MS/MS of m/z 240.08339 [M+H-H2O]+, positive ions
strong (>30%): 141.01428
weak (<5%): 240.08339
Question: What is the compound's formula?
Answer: C12H13F2NO3
Question: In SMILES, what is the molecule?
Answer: O=C(O)CCCCNC(=O)c1cc(F)ccc1F
Question: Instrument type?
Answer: Orbitrap ID-X
Question: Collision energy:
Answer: NCE 20
